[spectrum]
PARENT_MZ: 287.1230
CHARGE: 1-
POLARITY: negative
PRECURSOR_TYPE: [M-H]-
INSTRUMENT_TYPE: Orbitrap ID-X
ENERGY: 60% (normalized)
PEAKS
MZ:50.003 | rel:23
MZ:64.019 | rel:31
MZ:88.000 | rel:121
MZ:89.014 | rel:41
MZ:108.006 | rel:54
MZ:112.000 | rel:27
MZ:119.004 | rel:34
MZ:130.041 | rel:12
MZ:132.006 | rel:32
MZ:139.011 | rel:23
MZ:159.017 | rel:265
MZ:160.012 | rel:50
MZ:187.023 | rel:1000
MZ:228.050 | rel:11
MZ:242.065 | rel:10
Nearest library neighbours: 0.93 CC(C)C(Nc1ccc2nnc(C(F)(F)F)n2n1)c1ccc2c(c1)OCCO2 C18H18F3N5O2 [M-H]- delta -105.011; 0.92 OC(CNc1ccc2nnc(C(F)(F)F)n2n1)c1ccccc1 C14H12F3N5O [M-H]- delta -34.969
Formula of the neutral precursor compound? C11H15F3N6
Structure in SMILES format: CCN(C)CCNc1ccc2nnc(C(F)(F)F)n2n1
